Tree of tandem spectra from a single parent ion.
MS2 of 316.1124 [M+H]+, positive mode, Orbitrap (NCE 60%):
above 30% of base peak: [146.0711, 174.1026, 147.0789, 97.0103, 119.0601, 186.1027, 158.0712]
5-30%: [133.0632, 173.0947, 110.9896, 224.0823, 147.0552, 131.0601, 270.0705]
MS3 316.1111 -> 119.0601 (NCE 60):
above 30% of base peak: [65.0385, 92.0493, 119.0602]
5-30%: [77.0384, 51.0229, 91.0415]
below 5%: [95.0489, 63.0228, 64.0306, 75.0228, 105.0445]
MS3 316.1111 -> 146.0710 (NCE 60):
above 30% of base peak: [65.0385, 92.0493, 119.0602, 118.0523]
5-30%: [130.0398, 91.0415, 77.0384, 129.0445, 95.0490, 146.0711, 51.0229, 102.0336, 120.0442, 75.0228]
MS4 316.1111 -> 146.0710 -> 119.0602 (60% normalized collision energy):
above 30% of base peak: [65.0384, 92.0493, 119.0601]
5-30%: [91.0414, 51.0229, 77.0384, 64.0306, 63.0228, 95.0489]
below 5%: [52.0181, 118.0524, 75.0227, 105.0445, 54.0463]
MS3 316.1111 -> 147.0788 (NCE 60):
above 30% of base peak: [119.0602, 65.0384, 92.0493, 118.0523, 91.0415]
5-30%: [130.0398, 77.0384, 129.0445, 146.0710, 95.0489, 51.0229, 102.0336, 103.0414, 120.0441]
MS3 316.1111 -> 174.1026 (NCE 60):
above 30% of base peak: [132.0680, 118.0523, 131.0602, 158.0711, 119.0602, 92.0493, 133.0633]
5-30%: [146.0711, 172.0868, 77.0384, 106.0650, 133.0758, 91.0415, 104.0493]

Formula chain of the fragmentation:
C16H18N3O2S+ -(C9H11NO2S)-> C7H7N2+
C16H18N3O2S+ -(C8H10O2S)-> C8H8N3+ -(CHN)-> C7H7N2+
C16H18N3O2S+ -(C8H9O2S)-> C8H9N3+
C16H18N3O2S+ -(C6H6O2S)-> C10H12N3+
Which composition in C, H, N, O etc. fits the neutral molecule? C16H17N3O2S. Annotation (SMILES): O=C(Cn1c(NCCCO)nc2ccccc21)c1cccs1.
